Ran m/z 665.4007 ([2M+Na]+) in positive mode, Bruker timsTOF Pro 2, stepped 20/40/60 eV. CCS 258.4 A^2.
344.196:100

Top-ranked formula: C17H27N3O3.
